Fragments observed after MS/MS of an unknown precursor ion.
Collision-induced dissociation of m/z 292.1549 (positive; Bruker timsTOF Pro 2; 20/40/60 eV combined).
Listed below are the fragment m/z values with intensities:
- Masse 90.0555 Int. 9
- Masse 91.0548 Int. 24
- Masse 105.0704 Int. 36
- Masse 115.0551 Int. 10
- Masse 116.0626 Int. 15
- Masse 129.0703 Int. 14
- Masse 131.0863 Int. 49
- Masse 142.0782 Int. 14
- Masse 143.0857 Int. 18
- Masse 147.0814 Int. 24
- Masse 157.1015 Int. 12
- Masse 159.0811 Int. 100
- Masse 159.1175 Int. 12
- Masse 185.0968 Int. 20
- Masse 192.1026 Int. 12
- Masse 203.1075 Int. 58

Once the [M+H]+ adduct is accounted for, M = 292.1549 - 1.0073 = 291.1476 Da.
17 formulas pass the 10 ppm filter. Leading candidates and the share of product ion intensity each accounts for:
C16H21NO4 +1.9 ppm, 100%
C9H18FN7O3 +7.2 ppm, 98%
C16H22ClN3 -8.9 ppm, 82%
Going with C16H21NO4 here - most fragments fit it, +1.9 ppm off, RDBE 7.
Annotated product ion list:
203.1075 C13H15O2+, loss of C3H7NO2
185.0968 C13H13O+, loss of C3H9NO3
159.0811 C11H11O+, loss of C5H11NO3
147.0814 C10H11O+, loss of C6H11NO3
143.0857 C11H11+, loss of C5H11NO4
131.0863 C10H11+, loss of C6H11NO4
116.0626 C9H8+, loss of C7H14NO4
105.0704 C8H9+, loss of C8H13NO4
91.0548 C7H7+, loss of C9H15NO4; benzyl/tropylium
Our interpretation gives 2-{N-methyl-1-[2-(4-methylphenyl)oxan-3-yl]formamido}acetic acid (C16H21NO4): Cc1ccc(C2OCCCC2C(=O)N(C)CC(=O)O)cc1
